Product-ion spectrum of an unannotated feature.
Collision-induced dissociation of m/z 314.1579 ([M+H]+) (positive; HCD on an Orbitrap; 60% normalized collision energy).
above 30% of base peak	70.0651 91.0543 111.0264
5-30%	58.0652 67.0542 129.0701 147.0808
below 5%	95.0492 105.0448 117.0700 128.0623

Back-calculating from [M+H]+, 314.1579 - 1.0073 yields a neutral mass of 313.1506 Da.
With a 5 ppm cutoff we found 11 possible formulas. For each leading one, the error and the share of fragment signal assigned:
C16H24FNO2S -1.8 ppm, 99%
C19H23NOS +1.9 ppm, 99%
C9H21F2N7OS +3.2 ppm, 78%
Coverage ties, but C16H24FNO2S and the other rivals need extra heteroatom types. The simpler C19H23NOS is right (+1.9 ppm; RDBE 9).
Breaking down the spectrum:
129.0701 C10H9+, loss of C9H15NOS
111.0264 C6H7S+, loss of C13H17NO
91.0543 C7H7+, loss of C12H17NOS; benzyl/tropylium
70.0651 C4H8N+, loss of C15H16OS
58.0652 C3H8N+, loss of C16H16OS
Product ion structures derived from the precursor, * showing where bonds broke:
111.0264 *CCc1cccs1
91.0543 *Cc1ccccc1
70.0651 *CN(*)C1CC1
58.0652 *N(*)C1CC1
Annotation: C1CC1N(CCc1cccs1)C(=O)CCCc1ccccc1, C19H23NOS
